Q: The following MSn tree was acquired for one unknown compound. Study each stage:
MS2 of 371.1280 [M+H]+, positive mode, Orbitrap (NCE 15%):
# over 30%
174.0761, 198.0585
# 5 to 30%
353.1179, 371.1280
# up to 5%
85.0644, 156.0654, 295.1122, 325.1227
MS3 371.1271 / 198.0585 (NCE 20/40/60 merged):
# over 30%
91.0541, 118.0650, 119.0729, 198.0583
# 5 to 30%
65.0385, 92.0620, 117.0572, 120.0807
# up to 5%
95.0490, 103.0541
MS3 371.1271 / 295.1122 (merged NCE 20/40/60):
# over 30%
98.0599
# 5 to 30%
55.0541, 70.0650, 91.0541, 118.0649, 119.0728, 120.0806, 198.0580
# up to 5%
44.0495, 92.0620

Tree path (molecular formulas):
C16H23N2O6S+, minus C7H11NO4 gives C9H12NO2S+
C16H23N2O6S+, minus C2H4O3 gives C14H19N2O3S+
FORMULA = C16H22N2O6S
SMILES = CC(NC(=O)C1(C(=O)O)CCOCC1)c1cccc(NS(C)(=O)=O)c1
NAME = 4-{[1-(3-methanesulfonamidophenyl)ethyl]carbamoyl}oxane-4-carboxylic acid
